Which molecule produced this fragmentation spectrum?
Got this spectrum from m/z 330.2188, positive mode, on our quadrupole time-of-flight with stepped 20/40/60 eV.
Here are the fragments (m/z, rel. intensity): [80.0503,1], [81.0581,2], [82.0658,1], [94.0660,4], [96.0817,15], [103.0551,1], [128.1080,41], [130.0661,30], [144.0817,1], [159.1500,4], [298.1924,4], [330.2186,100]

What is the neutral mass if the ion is [M+H]+? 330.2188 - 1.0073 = 329.2115 Da.
How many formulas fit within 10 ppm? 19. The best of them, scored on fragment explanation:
C16H28FN3O3 +0.2 ppm, 70%
C10H29FN7O2P +3.3 ppm, 78%
C19H27N3O2 +3.6 ppm, 100%
C12H24FN9O +8.3 ppm, 71%
Preferred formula C19H27N3O2 -- +3.6 ppm, RDBE 8, strongest fragment support.
Breaking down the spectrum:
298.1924 C18H24N3O+, loss of methanol (CH4O)
159.1500 C8H19N2O+, loss of C11H9NO
130.0661 C9H8N+, loss of C10H20N2O2
128.1080 C7H14NO+, loss of C12H14N2O
96.0817 C6H10N+, loss of C13H18N2O2
94.0660 C6H8N+, loss of C13H20N2O2
Substructure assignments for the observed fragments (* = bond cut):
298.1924 *C1CC(CN(C)C(=O)CCc2ccc3[nH]ccc3c2)N(C)C1
159.1500 *N(C)CC1CC(OC)CN1C
130.0661 *Cc1ccc2[nH]ccc2c1
128.1080 *CC1CC(OC)CN1C
Final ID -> COC1CC(CN(C)C(=O)CCc2ccc3[nH]ccc3c2)N(C)C1 | C19H27N3O2
